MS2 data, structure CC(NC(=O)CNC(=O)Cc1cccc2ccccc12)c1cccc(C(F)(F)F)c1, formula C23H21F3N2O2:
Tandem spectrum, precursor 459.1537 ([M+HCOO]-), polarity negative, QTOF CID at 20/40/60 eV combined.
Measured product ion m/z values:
141.0713:7[C11H9-] 145.0270:9[C7H4F3-] 167.0498:3[C12H7O-] 230.0676:9 245.0909:90[C11H12F3N2O-] 271.0702:23[C12H10F3N2O2-] 413.1484:100[C23H20F3N2O2-]
